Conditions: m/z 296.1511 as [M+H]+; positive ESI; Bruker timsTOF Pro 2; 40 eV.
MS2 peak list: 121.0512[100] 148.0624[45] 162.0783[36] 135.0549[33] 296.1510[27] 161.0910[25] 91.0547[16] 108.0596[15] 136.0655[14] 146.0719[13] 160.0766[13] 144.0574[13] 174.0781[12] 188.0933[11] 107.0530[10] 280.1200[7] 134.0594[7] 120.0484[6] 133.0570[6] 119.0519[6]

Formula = C16H17N5O
Smiles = COc1ccccc1C1CCCN1c1ccc2nncn2n1
